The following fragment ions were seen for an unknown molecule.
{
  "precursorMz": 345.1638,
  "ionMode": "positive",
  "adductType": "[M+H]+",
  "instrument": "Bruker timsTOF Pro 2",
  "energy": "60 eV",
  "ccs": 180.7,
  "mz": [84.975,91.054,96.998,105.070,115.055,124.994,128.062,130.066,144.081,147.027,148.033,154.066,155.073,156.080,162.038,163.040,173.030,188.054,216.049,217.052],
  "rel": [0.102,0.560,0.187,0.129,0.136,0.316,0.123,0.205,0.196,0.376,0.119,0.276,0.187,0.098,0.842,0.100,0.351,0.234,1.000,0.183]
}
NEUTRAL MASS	344.1558
PRECURSOR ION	C19H25N2O2S+
FRAGMENTS	216.049 C12H10NOS+; 124.994 C5H3NOS+; 91.054 C7H7+
DIAGNOSTIC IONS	91.054 = benzyl/tropylium
FORMULA	C19H24N2O2S
RDBE	9
GROUPS	amide; benzene ring; thiazole
SMILES	CCC(NC(=O)c1csc(CCc2ccccc2)n1)C1CCOC1
NAME	N-[1-(oxolan-3-yl)propyl]-2-(2-phenylethyl)-1,3-thiazole-4-carboxamide
